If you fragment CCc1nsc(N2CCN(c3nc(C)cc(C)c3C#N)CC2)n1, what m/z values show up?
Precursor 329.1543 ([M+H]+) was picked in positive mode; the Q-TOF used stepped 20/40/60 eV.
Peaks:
(101.0173 88) C3H5N2S+
(104.0499 50) C7H6N+
(131.0608 105) C8H7N2+
(156.0597 164) C6H10N3S+
(172.0875 45) C10H10N3+
(173.0955 46) C10H11N3+
(174.1030 585) C10H12N3+
(190.0438 47)
(200.1184 131) C12H14N3+
(201.1162 44)
(215.1292 52) C12H15N4+
(329.1550 1000) C16H21N6S+
Collision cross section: 178.0
